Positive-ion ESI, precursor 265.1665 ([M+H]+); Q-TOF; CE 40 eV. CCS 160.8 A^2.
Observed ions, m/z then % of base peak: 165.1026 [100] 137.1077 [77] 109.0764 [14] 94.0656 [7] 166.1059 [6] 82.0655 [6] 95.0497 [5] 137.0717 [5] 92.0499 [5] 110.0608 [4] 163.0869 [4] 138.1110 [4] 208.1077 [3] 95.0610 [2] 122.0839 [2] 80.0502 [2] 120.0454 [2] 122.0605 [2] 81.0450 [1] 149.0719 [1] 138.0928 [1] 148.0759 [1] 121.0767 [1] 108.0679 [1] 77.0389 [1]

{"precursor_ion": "C13H21N4O2+", "fragments": "208.1077 C10H14N3O2+; 165.1026 C9H13N2O+; 163.0869 C9H11N2O+; 137.1077 C8H13N2+; 137.0717 C7H9N2O+; 109.0764 C6H9N2+", "formula": "C13H20N4O2", "rdbe": "6", "groups": "urea", "smiles": "C=CCNC(=O)NCc1c(CC)c(CC)n[nH]c1=O", "name": "1-[(5,6-diethyl-3-oxo-2,3-dihydropyridazin-4-yl)methyl]-3-(prop-2-en-1-yl)urea"}
